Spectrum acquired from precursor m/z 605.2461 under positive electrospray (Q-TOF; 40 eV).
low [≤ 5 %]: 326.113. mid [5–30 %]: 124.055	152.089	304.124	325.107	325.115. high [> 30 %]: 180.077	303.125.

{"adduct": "[2M+H]+", "formula": "C15H15FN4O2", "groups": "amide, lactam, benzene ring, pyrazole, aryl fluoride", "smiles": "Cn1ccc(NC(=O)C2CC(=O)N(c3ccccc3F)C2)n1"}
